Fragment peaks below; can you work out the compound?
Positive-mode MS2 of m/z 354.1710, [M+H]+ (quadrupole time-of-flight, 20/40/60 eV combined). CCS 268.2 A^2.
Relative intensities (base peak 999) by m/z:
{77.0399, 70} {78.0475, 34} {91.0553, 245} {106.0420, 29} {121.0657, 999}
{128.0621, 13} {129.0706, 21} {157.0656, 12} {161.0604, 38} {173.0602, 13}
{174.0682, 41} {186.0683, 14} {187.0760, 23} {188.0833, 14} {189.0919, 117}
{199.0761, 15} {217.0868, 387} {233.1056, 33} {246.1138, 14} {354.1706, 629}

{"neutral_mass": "353.1627", "precursor_ion": "C21H24NO4+", "fragments": "217.0868 C13H13O3+; 189.0919 C12H13O2+; 174.0682 C11H10O2+; 161.0604 C10H9O2+; 121.0657 C8H9O+; 91.0553 C7H7+; 78.0475 C6H6+; 77.0399 C6H5+", "diagnostic_ions": "91.0553 = benzyl/tropylium; 77.0399 = phenyl", "formula": "C21H23NO4", "rdbe": "11", "groups": "amide, methoxy, benzene ring", "smiles": "COc1cccc(CNC(=O)C2CC23CCOc2ccc(OC)cc23)c1"}
